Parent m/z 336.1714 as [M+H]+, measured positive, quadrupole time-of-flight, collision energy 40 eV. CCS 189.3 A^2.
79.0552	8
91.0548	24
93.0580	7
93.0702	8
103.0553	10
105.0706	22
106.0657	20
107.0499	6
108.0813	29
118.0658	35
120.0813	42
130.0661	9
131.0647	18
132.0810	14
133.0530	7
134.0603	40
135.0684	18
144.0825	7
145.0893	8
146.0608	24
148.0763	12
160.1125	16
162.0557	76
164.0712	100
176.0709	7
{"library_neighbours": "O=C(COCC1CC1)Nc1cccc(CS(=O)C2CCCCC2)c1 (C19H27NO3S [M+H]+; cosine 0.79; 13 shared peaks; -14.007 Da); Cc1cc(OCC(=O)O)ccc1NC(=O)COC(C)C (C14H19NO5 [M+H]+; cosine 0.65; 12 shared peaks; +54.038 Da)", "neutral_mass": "335.1634", "formula": "C20H21N3O2", "diagnostic_ions": "91.0548 = benzyl/tropylium", "smiles": "O=C(COCC1CC1)Nc1cccc(Cn2cnc3ccccc32)c1"}
